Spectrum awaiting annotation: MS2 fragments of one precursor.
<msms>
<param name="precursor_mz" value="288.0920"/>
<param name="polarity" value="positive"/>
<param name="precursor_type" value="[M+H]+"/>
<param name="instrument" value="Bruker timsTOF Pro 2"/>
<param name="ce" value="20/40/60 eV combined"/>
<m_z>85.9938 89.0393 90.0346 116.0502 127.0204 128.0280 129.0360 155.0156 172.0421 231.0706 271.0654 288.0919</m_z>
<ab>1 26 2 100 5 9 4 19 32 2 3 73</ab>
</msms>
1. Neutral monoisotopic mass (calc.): 287.0841
2. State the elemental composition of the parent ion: C13H14N5OS+
3. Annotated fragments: 172.0421 C5H8N4OS+; 155.0156 C5H5N3OS+; 128.0280 C4H6N3S+; 116.0502 C8H6N+; 89.0393 C7H5+
4. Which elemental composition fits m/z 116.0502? C8H6N+
5. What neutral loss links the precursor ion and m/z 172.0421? C8H6N
6. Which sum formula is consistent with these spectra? C13H13N5OS
7. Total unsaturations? 10
8. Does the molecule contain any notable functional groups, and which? amide, nitrile, thioether, benzene ring
9. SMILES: NC(=O)Cn1c(C)nnc1SCc1ccc(C#N)cc1
